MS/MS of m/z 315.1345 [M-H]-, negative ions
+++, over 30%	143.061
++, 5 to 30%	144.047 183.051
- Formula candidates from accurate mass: C13H24F3O3P (+0.8 ppm), C17H20N2O4 (-1.7 ppm), C10H17FN8O3 (+3.2 ppm), C11H22F2N2O6 (-8.9 ppm); 45 CHNOPSFCl formulas within 10 ppm
- What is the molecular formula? C17H20N2O4
- Which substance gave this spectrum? ethyl 4-[2-(propan-2-yloxy)acetamido]quinoline-2-carboxylate
- Give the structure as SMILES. CCOC(=O)c1cc(NC(=O)COC(C)C)c2ccccc2n1
- Instrument: Bruker timsTOF Pro 2
- Collision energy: 60 eV
- CCS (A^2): 183.1
